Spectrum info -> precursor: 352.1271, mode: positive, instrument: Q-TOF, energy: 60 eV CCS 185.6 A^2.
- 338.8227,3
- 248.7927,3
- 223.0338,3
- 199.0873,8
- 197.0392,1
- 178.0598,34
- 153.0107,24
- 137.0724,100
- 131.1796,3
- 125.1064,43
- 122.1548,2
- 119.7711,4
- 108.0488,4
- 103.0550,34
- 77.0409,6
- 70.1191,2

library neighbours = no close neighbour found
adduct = [M+Na]+
formula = C17H19N3O4
precursor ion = C17H19N3NaO4+
fragments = 137.0724 C7H9N2O+, 103.0550 C8H7+, 77.0409 C6H5+
smiles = c12ccccc1C(C(=O)O)N(C(=O)c1c(C)nn(C)c1C)CCO2
